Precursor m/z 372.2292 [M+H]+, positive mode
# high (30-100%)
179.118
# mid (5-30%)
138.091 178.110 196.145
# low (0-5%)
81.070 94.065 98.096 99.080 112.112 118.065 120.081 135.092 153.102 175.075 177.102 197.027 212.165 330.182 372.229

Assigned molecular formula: C21H29N3O3
Give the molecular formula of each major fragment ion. 196.145 C10H18N3O+, 179.118 C10H15N2O+, 138.091 C8H12NO+
Translate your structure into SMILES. Cc1nc2c(n1CCO)CCC(NC(=O)Cc1cccc(OC(C)C)c1)C2
Instrument: Orbitrap ID-X
Energy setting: NCE 45%
